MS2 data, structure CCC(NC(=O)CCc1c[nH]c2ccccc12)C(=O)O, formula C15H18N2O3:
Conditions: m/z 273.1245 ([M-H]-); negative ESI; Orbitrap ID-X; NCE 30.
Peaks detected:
strong (>30%): 102.055
medium (5-30%): 100.076
weak (<5%): 116.050 144.065 273.123
